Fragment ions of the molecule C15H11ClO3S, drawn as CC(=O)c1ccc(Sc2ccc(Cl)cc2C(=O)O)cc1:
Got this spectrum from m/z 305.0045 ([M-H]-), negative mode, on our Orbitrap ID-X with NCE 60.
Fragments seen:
peaks = [
    (41.0027,2),
    (93.0337,3),
    (108.0030,5),
    (109.0109,6),
    (135.0441,10),
    (135.9978,4),
    (142.9717,20),
    (151.0211,100),
    (175.0209,6),
    (182.0182,6),
    (185.0052,2),
    (216.9868,3),
    (217.9947,9)
]
